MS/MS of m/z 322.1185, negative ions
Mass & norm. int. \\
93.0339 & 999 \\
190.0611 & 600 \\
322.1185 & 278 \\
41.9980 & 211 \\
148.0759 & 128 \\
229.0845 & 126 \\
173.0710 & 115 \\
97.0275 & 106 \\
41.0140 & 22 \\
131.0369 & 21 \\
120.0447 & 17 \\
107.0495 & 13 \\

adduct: [M-H]-
neutral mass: 323.1270
formula: C18H17N3O3
diagnostic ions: 41.9980 = cyanate
smiles: O=C(CCc1ccccc1)Nc1nnc(COc2ccccc2)o1
instrument: Orbitrap ID-X
collision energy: NCE 15/20/30/60 merged
